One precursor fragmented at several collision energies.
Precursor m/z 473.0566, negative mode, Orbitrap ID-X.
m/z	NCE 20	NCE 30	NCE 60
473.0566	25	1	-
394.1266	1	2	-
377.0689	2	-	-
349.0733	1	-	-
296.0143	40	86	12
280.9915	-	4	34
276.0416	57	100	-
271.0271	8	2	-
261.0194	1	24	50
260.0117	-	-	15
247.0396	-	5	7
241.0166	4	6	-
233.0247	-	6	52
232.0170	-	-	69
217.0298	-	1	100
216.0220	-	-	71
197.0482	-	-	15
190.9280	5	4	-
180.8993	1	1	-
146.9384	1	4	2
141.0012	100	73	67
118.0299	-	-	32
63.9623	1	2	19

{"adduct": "[M-H]-", "formula": "C22H19ClN2O6S", "smiles": "COc1ccc(Cl)cc1N(CC(=O)Nc1ccc2c(c1)OCO2)S(=O)(=O)c1ccccc1"}
